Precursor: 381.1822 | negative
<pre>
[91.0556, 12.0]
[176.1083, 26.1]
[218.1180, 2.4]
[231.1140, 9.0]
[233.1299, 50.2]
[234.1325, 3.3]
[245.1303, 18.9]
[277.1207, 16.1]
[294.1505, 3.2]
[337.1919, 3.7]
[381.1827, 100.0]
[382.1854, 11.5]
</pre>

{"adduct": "[M-H]-", "formula": "C22H26N2O4", "precursor_ion": "C22H25N2O4-", "fragments": "245.1303 C14H17N2O2-, 233.1299 C13H17N2O2-, 176.1083 C11H14NO-", "rdbe": "11", "groups": "carboxylic acid, amide, tertiary amine, benzene ring, morpholine", "smiles": "O=C(O)CN(CCc1ccccc1)C(=O)c1ccc(CN2CCOCC2)cc1", "instrument": "Bruker timsTOF Pro 2", "collision_energy": "20/40/60 eV combined", "ccs": "208.6"}
